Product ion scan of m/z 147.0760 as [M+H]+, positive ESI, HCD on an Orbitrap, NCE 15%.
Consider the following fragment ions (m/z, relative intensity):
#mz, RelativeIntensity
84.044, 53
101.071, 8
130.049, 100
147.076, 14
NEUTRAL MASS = 146.0691
PRECURSOR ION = C5H11N2O3+
FORMULA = C5H10N2O3
CLASS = Organic acids and derivatives > Carboxylic acids and derivatives > Amino acids, peptides, and analogues
NP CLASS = Amino acids and Peptides > Small peptides > Aminoacids
GROUPS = carboxylic acid, amide, primary amine
SMILES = C(CC(N)C(=O)O)C(N)=O
NAME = glutamine
REPORTED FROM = Caenorhabditis elegans, Homo sapiens, Solanum lycopersicum, Rheum rhabarbarum and others
